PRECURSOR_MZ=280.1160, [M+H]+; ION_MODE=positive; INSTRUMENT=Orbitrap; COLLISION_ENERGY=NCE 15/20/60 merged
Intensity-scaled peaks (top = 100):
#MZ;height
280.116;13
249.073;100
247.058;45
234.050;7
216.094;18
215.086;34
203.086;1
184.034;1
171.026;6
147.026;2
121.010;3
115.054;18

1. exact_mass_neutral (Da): 279.1082
2. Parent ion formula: C18H18NS+
3. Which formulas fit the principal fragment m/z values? 249.073 C17H13S+, 247.058 C17H11S+, 234.050 C16H10S+, 121.010 C7H5S+
4. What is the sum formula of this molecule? C18H17NS
5. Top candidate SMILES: CNCc1ccccc1Sc1cccc2ccccc12
6. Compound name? IFN alpha-IFNAR-IN-1
